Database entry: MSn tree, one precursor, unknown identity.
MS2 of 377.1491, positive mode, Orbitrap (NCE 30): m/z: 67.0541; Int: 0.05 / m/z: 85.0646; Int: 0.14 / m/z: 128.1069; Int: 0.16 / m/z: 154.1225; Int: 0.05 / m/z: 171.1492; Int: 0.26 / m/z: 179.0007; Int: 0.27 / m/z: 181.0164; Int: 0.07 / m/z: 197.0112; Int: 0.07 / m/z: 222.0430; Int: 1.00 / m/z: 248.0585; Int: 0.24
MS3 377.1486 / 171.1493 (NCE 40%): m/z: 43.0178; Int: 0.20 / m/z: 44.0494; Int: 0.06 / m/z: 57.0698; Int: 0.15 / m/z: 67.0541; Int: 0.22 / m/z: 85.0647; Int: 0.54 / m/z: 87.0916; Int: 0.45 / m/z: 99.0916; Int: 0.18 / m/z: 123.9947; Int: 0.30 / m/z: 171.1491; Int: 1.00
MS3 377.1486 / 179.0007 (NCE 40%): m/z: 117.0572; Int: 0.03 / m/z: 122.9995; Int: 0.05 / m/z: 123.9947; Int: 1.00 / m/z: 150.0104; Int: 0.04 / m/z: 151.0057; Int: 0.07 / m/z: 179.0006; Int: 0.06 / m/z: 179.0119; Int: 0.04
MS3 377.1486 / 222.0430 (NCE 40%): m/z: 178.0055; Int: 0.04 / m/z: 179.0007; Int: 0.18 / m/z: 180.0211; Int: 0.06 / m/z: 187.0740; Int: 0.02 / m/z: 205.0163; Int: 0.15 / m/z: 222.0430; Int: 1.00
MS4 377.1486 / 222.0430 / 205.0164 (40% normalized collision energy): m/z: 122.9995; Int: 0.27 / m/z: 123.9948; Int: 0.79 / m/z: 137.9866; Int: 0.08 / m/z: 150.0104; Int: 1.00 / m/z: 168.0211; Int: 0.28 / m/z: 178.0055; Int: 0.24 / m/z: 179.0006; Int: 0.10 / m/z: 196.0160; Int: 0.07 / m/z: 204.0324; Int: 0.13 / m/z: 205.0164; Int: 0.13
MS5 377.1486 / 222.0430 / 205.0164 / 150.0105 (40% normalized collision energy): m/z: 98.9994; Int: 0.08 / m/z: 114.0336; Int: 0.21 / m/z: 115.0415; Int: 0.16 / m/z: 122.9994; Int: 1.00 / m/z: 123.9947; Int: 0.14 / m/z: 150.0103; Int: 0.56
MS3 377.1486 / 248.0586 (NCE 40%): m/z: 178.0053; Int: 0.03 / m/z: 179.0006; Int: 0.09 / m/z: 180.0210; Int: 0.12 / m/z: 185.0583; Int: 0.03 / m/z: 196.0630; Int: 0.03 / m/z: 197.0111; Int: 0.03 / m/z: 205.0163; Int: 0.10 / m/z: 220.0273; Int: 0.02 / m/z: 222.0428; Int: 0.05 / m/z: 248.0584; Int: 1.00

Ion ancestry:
C17H22ClN6O2+, minus C8H3ClN4O gives C9H19N2O+
ADDUCT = [M+H]+
FORMULA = C17H21ClN6O2
SMILES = O=C(c1cc(Cl)ccc1-n1cnnn1)N1CCN(CC2CCCO2)CC1
